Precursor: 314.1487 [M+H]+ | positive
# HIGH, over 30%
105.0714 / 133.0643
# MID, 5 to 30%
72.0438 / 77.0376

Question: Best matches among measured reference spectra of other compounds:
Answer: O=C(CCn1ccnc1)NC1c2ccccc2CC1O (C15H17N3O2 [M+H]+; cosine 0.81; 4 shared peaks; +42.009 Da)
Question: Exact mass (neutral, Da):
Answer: 313.1426
Question: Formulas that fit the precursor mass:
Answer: C11H20N7O2P (-0.6 ppm), C17H19N3O3 (-3.9 ppm), C12H25ClFN3OS (+7.5 ppm); 35 CHNOPSFCl formulas within 10 ppm
Question: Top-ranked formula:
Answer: C17H19N3O3
Question: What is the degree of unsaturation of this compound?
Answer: 10
Question: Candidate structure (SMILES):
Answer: O=C(CCc1nc(C2CC2)no1)NC1CCOc2ccccc21
Question: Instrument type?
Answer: Bruker timsTOF Pro 2
Question: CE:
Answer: stepped 20/40/60 eV
